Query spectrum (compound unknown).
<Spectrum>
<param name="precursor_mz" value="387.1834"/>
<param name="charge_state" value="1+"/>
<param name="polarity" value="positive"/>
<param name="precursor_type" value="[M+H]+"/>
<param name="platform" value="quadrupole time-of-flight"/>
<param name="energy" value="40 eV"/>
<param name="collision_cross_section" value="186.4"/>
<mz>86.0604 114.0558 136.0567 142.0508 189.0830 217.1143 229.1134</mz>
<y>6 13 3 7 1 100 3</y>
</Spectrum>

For [M+H]+ the neutral molecule weighs 387.1834 - 1.0073 = 386.1761.
92 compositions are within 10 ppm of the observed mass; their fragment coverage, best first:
C11H25F2N8O3P +1.5 ppm, 100%
C20H23FN4O3 +1.8 ppm, 100%
C10H21F3N10O3 +2.9 ppm, 100%
C12H22N10O5 -3.5 ppm, 100%
C20H26N4O2S -3.9 ppm, 100%
Both C20H23FN4O3 and C12H22N10O5 annotate the same product ions, yet the formula is C20H23FN4O3 (+1.8 ppm, RDBE 11).
Fragments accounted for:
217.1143 C13H14FN2+, loss of C7H10N2O3
142.0508 C6H8NO3+, loss of C14H16FN3
114.0558 C5H8NO2+, loss of C15H16FN3O
86.0604 C4H8NO+, loss of C16H16FN3O2
The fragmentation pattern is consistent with CC1(C)CN(C(=O)CN2CCOCC2=O)C1c1nccn1-c1ccc(F)cc1, formula C20H23FN4O3.
